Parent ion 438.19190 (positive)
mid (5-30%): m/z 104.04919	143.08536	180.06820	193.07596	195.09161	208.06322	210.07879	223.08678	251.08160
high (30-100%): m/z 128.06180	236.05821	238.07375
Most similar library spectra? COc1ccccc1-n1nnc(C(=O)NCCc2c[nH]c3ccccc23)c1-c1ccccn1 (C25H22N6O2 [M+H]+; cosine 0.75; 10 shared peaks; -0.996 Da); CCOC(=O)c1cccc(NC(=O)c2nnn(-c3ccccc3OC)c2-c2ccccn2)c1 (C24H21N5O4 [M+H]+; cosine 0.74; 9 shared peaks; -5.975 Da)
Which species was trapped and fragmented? [M+H]+
Top-ranked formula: C26H23N5O2
The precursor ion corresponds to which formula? C26H24N5O2+
Give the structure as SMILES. COc1ccccc1-n1nnc(C(=O)N2CC=C(c3ccccc3)CC2)c1-c1ccccn1
Which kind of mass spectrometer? Orbitrap ID-X
Which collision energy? 60% (normalized)
